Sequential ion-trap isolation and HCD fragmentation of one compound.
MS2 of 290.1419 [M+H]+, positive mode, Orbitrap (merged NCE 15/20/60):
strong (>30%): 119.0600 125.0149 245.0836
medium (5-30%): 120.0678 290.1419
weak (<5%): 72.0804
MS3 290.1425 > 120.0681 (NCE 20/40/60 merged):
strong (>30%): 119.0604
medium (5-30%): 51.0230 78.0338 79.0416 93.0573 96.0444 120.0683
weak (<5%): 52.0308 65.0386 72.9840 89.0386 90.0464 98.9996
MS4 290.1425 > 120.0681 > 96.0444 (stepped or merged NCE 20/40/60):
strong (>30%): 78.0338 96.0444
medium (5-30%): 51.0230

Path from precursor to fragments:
C16H21ClN3+ -(C9H13ClN)-> C7H8N2+
Formula: C16H20ClN3
Class: Benzenoids > Benzene and substituted derivatives > Benzylamines
Name: Chloropyramine
Smiles: CN(C)CCN(Cc1ccc(Cl)cc1)c1ccccn1
